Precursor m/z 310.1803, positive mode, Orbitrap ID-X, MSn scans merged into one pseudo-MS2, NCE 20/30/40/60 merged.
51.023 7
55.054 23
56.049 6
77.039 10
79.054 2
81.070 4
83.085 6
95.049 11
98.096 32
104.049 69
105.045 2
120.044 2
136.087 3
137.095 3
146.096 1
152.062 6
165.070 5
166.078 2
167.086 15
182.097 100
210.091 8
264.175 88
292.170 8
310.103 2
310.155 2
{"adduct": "[M+H]+", "candidate_formulas": "C11H25FN5O2P (+0.1 ppm), C12H25ClFN5O (-0.5 ppm), C20H23NO2 (+0.5 ppm), C14H29Cl2N3 (-2.7 ppm), C17H24FNO3 (-3.2 ppm); 11 CHNOPSFCl formulas within 5 ppm", "formula": "C20H23NO2", "precursor_ion": "C20H24NO2+", "fragments": "264.175 C19H22N+, 182.097 C13H12N+, 104.049 C7H6N+, 98.096 C6H12N+, 55.054 C4H7+", "name": "Benzenamine, N-cyclohexyl-alpha-hydroxy-alpha-phenyl-", "smiles": "c1cccc(C(O)(C(=O)NC2CCCCC2)c2ccccc2)c1"}
